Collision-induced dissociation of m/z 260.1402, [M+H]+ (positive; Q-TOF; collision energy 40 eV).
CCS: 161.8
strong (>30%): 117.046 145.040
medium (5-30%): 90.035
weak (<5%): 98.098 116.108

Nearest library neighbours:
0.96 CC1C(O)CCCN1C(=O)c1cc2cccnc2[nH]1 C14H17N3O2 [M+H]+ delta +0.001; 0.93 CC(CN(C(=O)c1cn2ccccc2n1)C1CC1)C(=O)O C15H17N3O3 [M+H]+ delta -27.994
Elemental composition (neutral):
C14H17N3O2
Predicted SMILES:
CC1CCN(C(=O)c2cc3cccnc3[nH]2)C1CO
